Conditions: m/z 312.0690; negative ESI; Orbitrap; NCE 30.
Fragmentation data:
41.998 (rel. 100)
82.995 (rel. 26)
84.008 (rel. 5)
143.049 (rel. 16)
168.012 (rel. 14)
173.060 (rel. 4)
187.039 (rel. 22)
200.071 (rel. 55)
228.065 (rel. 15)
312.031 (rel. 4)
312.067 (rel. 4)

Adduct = [M-H]-
Formula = C17H15NO3S
Smiles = O=C(NCC(O)c1ccc(-c2ccco2)cc1)c1cccs1
